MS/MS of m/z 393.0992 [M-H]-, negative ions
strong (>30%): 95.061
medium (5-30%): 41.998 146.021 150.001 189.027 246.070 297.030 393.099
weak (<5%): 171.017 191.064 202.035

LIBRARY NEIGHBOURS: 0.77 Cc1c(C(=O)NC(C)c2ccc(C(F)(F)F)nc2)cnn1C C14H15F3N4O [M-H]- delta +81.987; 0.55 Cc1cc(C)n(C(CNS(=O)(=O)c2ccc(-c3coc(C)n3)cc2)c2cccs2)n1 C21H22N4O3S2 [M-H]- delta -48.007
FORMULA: C18H17F3N4OS
DIAGNOSTIC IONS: 41.998 = cyanate
SMILES: Cc1cc(C)n(C(CNC(=O)c2ccc(C(F)(F)F)nc2)c2ccsc2)n1
INSTRUMENT: Orbitrap ID-X
COLLISION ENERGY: NCE 30
